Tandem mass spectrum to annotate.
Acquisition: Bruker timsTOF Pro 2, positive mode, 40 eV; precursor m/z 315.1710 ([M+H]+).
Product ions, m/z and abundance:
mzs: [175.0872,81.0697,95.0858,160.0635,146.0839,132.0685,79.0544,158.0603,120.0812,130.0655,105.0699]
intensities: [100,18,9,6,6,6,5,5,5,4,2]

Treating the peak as [M+H]+ leaves a neutral of 315.1710 - 1.0073 = 314.1637 Da.
We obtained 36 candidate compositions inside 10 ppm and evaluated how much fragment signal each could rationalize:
C11H22N8OS 0.0 ppm, 97%
C18H22N2O3 +2.2 ppm, 100%
C12H23N6O2P +5.5 ppm, 97%
Coverage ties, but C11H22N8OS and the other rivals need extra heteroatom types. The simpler C18H22N2O3 is right (+2.2 ppm; RDBE 9).
Interpreting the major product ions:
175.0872 C10H11N2O+, loss of C8H12O2
160.0635 C9H8N2O+, loss of C9H15O2
146.0839 C9H10N2+, loss of C9H13O3
95.0858 C7H11+, loss of C11H12N2O3
81.0697 C6H9+, loss of C12H14N2O3
Structural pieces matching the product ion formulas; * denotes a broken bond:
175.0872 *Nc1cc(-c2ncco2)ccc1C
160.0635 *Nc1cc(-c2ncco2)ccc1*
95.0858 *CC1CCC(*)CC1
81.0697 *C1CCC(*)CC1
Pretty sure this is n1ccoc1-c1ccc(C)c(NC2CCC(CC(=O)O)CC2)c1 - formula checks out as C18H22N2O3.
